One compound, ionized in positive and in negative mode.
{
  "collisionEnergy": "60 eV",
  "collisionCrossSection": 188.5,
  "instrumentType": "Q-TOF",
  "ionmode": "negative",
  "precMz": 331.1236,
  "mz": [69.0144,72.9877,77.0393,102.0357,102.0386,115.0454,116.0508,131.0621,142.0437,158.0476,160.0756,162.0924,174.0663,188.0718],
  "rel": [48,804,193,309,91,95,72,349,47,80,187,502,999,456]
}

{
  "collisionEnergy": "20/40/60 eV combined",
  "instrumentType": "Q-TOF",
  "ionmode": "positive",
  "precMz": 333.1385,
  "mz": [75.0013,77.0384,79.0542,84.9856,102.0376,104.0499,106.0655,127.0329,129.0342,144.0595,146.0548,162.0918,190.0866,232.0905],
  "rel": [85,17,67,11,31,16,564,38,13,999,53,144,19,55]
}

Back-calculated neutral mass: 332.1309 from 331.1236 as [M-H]-, 332.1312 from 333.1385 as [M+H]+.
{"formula": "C16H20N4O2S", "fragments": "from the [M+H]+ precursor, 232.0905 C12H14N3S+; 162.0918 C10H12NO+; 144.0595 C5H10N3S+; 106.0655 C7H8N+; 79.0542 C6H7+", "smiles": "C(=O)(CC)NC(C(=O)Nc1nnc(C(C)C)s1)c1ccccc1"}
